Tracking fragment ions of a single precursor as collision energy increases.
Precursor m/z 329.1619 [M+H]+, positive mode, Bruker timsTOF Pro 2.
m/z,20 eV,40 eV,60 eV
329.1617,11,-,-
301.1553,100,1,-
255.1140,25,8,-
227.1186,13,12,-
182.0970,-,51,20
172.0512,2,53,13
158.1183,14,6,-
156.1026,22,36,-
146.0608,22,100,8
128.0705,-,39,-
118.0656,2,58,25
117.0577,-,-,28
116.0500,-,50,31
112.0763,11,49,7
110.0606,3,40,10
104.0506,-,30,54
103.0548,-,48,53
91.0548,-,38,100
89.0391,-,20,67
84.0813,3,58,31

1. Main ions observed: 172.0512 C9H6N3O+; 158.1183 C8H16NO2+; 156.1026 C8H14NO2+; 128.0705 C6H10NO2+; 112.0763 C6H10NO+; 110.0606 C6H8NO+; 84.0813 C5H10N+
2. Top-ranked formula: C17H20N4O3
3. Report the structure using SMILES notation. O(CC)C(=O)C1CCCN(C(=O)c2nn[nH]c2-c2ccccc2)C1
